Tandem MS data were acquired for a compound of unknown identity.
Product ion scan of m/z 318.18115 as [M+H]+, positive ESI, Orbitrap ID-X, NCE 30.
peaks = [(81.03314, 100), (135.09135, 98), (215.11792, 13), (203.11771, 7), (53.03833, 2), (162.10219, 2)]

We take [M+H]+, so the intact neutral weighs 318.18115 - 1.0073 = 317.1739 Da.
A 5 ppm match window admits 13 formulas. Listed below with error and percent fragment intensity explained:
C17H23N3O3 -0.2 ppm, 100%
C10H23N9OS -2.4 ppm, 91%
C12H24ClN7O +2.5 ppm, 96%
C11H24N7O2P +3.0 ppm, 100%
C10H20FN9O2 +4.6 ppm, 100%
Parsimony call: C17H23N3O3 (-0.2 ppm, RDBE 8) beats C11H24N7O2P, which covers the fragments equally but needs more heteroatom kinds.
Annotated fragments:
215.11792 C13H15N2O+, loss of C4H9NO2
135.09135 C8H11N2+, loss of C9H13NO3
81.03314 C5H5O+, loss of C12H19N3O2
Substructure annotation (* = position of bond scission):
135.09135 *Cc1nn(C)c2c1CCC2
81.03314 *Cc1ccco1
Match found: C17H23N3O3 / CCOCC(=O)N(Cc1ccco1)Cc1nn(C)c2c1CCC2
